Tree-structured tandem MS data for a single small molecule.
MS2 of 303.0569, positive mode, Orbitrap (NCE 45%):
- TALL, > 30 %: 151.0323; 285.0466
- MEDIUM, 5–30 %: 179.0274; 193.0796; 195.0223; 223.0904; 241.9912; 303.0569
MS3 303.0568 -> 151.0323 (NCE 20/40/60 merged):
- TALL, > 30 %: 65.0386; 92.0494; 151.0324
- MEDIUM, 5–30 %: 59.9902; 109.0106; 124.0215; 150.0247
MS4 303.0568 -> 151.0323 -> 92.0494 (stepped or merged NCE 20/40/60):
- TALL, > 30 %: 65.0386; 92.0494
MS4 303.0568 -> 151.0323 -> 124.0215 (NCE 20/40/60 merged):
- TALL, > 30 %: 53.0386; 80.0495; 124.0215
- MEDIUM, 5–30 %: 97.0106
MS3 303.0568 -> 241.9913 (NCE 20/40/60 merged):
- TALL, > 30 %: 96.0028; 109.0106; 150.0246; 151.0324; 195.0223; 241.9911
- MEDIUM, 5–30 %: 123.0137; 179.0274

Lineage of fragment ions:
C11H16N2O4PS+ -(C4H9O4P)-> C7H7N2S+ -(CHNS)-> C6H6N+
C11H16N2O4PS+ -(C4H9O4P)-> C7H7N2S+ -(CHN)-> C6H6NS+
C11H16N2O4PS+ -(C3H9O)-> C8H7N2O3PS+
{"adduct": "[M+H]+", "formula": "C11H15N2O4PS", "smiles": "CC(C)Cc1sc(N)nc1-c1ccc(P(=O)(O)O)o1"}
